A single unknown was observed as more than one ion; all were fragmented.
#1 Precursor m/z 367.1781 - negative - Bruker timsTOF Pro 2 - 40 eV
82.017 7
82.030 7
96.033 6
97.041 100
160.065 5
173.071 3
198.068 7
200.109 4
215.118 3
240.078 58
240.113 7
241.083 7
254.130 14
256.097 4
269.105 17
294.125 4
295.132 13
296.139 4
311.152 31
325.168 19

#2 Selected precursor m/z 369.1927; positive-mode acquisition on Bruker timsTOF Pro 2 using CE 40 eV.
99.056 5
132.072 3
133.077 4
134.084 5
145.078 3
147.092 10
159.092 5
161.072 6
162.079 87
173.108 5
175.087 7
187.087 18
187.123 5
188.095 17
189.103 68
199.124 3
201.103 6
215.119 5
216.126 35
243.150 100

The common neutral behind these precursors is 368.1854 from 367.1781 as [M-H]-, 368.1854 from 369.1927 as [M+H]+.
Best-fit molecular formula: C20H24N4O3
Annotate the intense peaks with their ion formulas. from the [M-H]- precursor, 325.168 C18H21N4O2-; 311.152 C17H19N4O2-; 269.105 C14H13N4O2-; 240.078 C13H10N3O2-; 97.041 C4H5N2O-
Annotated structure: Cc1cc(NC(=O)C(C)Nc2ccc3c(c2)CCC(=O)N3CC2CC2)no1
